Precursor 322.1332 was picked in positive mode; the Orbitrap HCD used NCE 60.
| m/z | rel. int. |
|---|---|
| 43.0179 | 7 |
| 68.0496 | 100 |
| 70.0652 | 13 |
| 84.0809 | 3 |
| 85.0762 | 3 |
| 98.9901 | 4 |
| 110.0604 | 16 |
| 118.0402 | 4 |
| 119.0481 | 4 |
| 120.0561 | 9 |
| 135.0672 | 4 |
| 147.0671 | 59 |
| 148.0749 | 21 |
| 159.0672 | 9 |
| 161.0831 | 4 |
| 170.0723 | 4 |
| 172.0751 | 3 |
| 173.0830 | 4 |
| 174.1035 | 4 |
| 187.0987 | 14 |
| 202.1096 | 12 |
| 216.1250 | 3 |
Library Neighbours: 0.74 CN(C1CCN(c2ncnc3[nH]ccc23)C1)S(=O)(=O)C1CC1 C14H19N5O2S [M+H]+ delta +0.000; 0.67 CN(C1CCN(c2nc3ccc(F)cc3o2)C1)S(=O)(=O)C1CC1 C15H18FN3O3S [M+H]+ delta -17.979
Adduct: [M+H]+
Candidate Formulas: C14H19N5O2S (-0.1 ppm), C11H17F2N5O4 (+3.3 ppm), C9H19F4N5OS (+4.0 ppm); 22 CHNOPSFCl formulas within 5 ppm
Formula: C14H19N5O2S
Fragments: 110.0604 C6H8NO+, 84.0809 C5H10N+, 70.0652 C4H8N+, 68.0496 C4H6N+
Groups: amide; tertiary amine; piperazine
Smiles: s1nnc(C)c1C(=O)N1CCN(Cc2c(C)noc2C)CC1
